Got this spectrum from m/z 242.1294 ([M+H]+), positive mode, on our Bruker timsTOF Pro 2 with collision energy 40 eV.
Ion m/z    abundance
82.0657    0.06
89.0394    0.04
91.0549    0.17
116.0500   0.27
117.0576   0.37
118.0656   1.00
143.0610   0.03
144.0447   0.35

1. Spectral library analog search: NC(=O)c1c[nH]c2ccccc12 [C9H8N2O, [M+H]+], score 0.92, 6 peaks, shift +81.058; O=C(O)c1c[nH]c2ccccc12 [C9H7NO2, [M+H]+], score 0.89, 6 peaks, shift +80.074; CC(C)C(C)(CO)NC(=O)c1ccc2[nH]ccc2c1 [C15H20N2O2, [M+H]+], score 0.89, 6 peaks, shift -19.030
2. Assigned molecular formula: C14H15N3O
3. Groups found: amide; nitrile; pyridine
4. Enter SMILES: N#CCC(CC)NC(=O)c1cc2ccccn2c1
